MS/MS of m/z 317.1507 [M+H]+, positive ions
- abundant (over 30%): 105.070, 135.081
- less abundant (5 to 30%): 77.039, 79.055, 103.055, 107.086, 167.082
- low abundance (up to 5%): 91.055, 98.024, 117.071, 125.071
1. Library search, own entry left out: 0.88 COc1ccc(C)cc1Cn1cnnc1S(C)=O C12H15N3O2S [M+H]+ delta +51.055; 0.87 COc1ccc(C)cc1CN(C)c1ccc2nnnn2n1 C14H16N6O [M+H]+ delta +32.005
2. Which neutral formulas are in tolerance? C10H17F5N6 (-0.2 ppm), C12H23F3N2O2S (+0.6 ppm), C17H20N2O4 (+3.5 ppm), C12H18F2N6O2 (-7.9 ppm), C14H21F5O2 (-8.7 ppm); 46 CHNOPSFCl formulas within 10 ppm
3. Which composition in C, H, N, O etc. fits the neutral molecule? C17H20N2O4
4. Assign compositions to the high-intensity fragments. 167.082 C8H11N2O2+; 135.081 C9H11O+; 105.070 C8H9+; 103.055 C8H7+; 79.055 C6H7+
5. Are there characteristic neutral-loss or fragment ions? 77.039 = phenyl
6. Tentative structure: Cc1ccc(C)c(OCC(=O)N(C2CC2)C2CC(=O)NC2=O)c1
7. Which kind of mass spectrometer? Bruker timsTOF Pro 2
8. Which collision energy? 40 eV
